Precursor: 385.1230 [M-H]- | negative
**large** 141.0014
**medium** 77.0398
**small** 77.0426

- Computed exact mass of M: 386.1300
- Formula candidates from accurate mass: C20H22N2O4S (+0.6 ppm), C11H22F4N2O8 (-2.5 ppm), C16H22N2O9 (-5.8 ppm), C21H20F2N2OS (+9.9 ppm); 138 CHNOPSFCl formulas within 10 ppm
- What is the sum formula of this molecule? C20H22N2O4S
- Peak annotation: 141.0014 C6H5O2S-; 77.0398 C6H5-
- Present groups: amide; sulfone; benzene ring
- What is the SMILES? CN(C)C(=O)c1cccc(C(=O)NC2CC(S(=O)(=O)c3ccccc3)C2)c1
- Instrument: Bruker timsTOF Pro 2
- CE: 20/40/60 eV combined
- Collision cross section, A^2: 203.7
